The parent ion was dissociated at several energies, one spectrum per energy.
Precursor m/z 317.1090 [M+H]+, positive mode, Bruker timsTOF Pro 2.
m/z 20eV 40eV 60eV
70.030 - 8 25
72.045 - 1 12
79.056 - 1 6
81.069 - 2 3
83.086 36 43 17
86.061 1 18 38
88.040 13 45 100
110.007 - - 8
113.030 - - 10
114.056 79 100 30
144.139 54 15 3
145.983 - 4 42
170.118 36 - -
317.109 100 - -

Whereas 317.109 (C14H22ClN2O2S+) is the most intense fragment under gentle conditions, 88.040 (C3H6NO2+) prevails under harsh ones.
FORMULA: C14H21ClN2O2S
SMILES: N(C(=O)N1CCOCC1CC(C)C)c1c(C)csc1Cl
NAME: (3S)-N-(2-chloro-4-methylthiophen-3-yl)-3-(2-methylpropyl)morpholine-4-carboxamide
